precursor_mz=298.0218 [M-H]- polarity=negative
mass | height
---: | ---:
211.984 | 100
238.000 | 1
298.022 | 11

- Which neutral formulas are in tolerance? C12H13NO4S2 (+1.6 ppm), C7H14ClN5O2S2 (+4.5 ppm), C9H11F2NO6S (+5.2 ppm), C9H12ClF2N3O2S (-5.4 ppm); 57 CHNOPSFCl formulas within 10 ppm
- Identify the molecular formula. C12H13NO4S2
- MS2 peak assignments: 211.984 C8H6NO2S2-
- Sum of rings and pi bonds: 7
- Which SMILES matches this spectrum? CC(CC(=O)O)NS(=O)(=O)c1cc2ccccc2s1
- Identity: (3R)-3-(1-benzothiophene-2-sulfonamido)butanoic acid
- Which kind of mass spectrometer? Bruker timsTOF Pro 2
- Which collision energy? 20 eV
- Collision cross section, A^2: 163.9
